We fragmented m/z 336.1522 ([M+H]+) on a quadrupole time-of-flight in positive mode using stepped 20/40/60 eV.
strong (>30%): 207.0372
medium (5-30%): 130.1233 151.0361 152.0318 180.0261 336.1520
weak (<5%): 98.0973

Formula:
C17H19F2N3O2
Which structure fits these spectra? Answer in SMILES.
COCC1(C)CCN(C(=O)c2c[nH]nc2-c2c(F)cccc2F)C1
